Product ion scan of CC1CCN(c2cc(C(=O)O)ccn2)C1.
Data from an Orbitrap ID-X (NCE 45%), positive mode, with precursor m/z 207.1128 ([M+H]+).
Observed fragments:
faint: 41.0386, 69.0697
moderate: 139.0500, 205.0969, 207.1126
intense: 151.0500
